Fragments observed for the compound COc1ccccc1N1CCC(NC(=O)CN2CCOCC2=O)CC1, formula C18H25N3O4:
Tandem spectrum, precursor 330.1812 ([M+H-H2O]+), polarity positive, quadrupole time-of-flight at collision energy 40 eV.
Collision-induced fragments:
large: 103.055 [C8H7+],130.066 [C9H8N+],158.061 [C10H8NO+]
medium: 84.081 [C5H10N+],112.076 [C6H10NO+],128.072 [C6H10NO2+],130.123
small: 83.049 [C5H7O+],85.065,156.102 [C8H14NO2+],157.076 [C10H9N2+],227.139 [C11H19N2O3+]
Collision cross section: 181.9
